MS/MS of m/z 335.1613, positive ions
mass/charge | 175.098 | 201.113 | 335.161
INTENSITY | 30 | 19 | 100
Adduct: [M+H]+
Formula: C18H18N6O
Smiles: Cc1cc2c(N3CCN(c4nc5ccccc5o4)CC3)nccn2n1
Instrument: Orbitrap ID-X
Collision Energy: 20% (normalized)
